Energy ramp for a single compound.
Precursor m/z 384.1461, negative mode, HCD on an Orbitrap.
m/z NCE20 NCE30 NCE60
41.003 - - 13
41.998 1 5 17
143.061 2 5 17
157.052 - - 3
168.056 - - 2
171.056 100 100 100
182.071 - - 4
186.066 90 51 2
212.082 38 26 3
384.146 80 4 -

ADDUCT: [M-H]-
FRAGMENTS: 212.082 C12H10N3O-, 186.066 C10H8N3O-, 171.056 C10H7N2O-, 143.061 C9H7N2-, 41.998 CNO-, 41.003 C2HO-
FORMULA: C22H19N5O2
SMILES: O=C(NCCn1nc(-c2ccccc2)ccc1=O)c1cc(-c2ccccc2)n[nH]1
